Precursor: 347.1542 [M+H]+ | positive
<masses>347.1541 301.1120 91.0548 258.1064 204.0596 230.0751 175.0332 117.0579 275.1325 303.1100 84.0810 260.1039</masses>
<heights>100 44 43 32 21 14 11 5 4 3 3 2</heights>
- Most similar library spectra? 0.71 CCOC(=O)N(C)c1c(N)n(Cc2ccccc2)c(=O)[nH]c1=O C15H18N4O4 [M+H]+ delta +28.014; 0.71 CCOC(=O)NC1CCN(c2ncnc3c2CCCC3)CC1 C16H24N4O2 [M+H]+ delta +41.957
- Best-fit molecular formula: C17H22N4O2S
- Which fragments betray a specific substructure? 91.0548 = benzyl/tropylium, 84.0810 = tetrahydropyridinium (piperidine type)
- RDBE: 9
- What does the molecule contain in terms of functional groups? carbamate, benzene ring, piperidine
- Report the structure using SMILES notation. C1CCC(NC(=O)OCC)CN1c1nnc(Cc2ccccc2)s1
- Instrument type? Bruker timsTOF Pro 2
- Collision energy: 20/40/60 eV combined
- Collision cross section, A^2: 182.0
